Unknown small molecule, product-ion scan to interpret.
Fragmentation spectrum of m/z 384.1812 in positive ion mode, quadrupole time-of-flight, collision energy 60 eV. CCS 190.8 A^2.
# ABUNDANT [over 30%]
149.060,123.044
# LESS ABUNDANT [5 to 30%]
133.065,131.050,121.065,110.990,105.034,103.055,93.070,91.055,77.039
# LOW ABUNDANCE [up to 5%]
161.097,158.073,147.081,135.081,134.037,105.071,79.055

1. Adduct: [M+H]+
2. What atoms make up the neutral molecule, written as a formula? C22H25NO5
3. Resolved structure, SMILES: O1CCC(C(=O)NCc2ccc3c(c2)OCCO3)(c2ccc(OC)cc2)CC1
